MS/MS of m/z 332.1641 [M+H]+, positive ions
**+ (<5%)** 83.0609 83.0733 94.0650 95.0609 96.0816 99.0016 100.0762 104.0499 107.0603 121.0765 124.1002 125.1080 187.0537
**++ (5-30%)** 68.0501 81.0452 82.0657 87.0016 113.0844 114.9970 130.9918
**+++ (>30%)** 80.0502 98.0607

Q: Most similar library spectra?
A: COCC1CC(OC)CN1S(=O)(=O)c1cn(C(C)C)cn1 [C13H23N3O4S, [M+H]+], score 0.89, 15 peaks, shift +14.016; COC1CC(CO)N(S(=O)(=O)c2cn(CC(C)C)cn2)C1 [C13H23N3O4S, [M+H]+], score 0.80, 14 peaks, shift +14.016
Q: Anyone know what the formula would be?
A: C14H25N3O4S
Q: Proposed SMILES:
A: COCC1CC(OC)CN1S(=O)(=O)c1cn(CC(C)C)cn1
Q: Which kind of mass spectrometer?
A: Bruker timsTOF Pro 2
Q: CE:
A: 60 eV
Q: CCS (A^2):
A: 175.6
